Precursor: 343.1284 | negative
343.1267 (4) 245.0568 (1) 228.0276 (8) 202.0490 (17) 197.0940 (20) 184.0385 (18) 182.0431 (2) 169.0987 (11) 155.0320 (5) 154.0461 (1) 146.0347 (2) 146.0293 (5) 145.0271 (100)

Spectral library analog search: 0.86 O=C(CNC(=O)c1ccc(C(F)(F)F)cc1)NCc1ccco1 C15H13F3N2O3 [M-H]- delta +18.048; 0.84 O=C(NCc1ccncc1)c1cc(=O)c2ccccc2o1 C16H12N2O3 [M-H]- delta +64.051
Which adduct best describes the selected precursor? [M-H]-
Composition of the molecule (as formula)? C16H19F3N2O3
Annotate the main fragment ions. 202.0490 C9H7F3NO-; 197.0940 C9H13N2O3-; 184.0385 C9H5F3N-; 169.0987 C8H13N2O2-; 145.0271 C7H4F3-
Q: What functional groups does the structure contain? amide, benzene ring, trifluoromethyl
Connectivity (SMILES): O=C(CNC(=O)c1ccc(C(F)(F)F)cc1)NCCC1CCCO1
Which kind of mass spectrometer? Bruker timsTOF Pro 2
CE: 40 eV
Collision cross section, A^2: 177.0
